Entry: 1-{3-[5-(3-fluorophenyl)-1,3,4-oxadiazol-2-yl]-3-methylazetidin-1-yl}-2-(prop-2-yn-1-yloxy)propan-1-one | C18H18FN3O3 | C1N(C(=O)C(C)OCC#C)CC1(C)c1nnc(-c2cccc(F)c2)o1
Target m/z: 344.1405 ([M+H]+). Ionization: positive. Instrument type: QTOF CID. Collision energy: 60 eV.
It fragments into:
>30% | 95.030; 122.041; 123.026; 162.072; 177.083; 205.078
5-30% | 69.034; 75.023; 109.046; 135.049; 136.055; 150.072
<5% | 116.050; 130.066; 133.046; 142.053
Collision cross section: 183.7
